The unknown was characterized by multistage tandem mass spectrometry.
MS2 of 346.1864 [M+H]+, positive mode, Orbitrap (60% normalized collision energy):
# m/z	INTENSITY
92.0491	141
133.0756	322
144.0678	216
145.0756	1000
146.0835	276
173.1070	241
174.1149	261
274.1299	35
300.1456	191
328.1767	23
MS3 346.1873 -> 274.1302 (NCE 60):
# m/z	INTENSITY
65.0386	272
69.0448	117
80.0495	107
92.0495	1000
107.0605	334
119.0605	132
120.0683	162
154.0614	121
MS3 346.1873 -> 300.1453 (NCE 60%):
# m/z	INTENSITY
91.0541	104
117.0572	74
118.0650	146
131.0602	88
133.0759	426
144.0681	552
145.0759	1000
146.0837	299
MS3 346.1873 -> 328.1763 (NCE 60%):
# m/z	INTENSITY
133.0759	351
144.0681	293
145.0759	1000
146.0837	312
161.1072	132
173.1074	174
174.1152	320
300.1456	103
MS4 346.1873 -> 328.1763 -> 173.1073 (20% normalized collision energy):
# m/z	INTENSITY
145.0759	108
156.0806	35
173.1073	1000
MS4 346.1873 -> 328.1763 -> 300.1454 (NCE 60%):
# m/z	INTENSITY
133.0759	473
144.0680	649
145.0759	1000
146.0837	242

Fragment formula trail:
C17H24N5O3+ -(C4H8O)-> C13H16N5O2+
C17H24N5O3+ -(C2H6O)-> C15H18N5O2+
C17H24N5O3+ -(H2O)-> C17H22N5O2+ -(C6H9N3O2)-> C11H13N2+
C17H24N5O3+ -(H2O)-> C17H22N5O2+ -(C2H4)-> C15H18N5O2+
Question: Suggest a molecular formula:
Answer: C17H23N5O3
Question: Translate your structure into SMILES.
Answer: C1CCC(O)CN1c1cc(CNc2nc(OC)cc(OC)n2)ccn1
